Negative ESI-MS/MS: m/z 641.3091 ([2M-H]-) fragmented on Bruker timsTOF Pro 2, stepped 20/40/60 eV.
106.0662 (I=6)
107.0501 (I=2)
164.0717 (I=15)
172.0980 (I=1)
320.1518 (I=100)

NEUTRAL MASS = 321.1576
FORMULA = C17H23NO5
SMILES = C(NC(=O)COc1ccccc1C)C(C(=O)O)C1CCOCC1
